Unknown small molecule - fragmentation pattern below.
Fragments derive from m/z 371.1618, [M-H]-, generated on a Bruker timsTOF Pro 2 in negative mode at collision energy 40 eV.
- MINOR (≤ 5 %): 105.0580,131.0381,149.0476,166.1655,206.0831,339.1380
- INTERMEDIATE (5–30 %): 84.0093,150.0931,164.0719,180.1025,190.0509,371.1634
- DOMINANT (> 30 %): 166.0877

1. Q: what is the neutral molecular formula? C20H24N2O5
2. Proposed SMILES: C1CCC2(CC1)CC(=O)N(CC(=O)Nc1cc(C(=O)OC)ccc1C)C2=O
